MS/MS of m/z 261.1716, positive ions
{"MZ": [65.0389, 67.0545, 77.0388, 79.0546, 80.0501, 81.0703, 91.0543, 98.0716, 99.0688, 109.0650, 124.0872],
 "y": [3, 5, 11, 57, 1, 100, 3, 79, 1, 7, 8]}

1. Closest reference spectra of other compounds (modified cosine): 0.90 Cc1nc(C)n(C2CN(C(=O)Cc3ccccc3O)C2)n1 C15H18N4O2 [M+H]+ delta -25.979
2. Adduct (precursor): [M+H]+
3. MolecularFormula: C14H20N4O
4. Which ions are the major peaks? 124.0872 C6H10N3+, 98.0716 C4H8N3+, 81.0703 C6H9+, 79.0546 C6H7+, 77.0388 C6H5+
5. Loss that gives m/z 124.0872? C8H11NO
6. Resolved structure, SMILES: Cc1nc(C)n(C2CN(C(=O)C3CC3C3CC3)C2)n1
7. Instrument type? Bruker timsTOF Pro 2
8. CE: 40 eV
9. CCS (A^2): 172.7
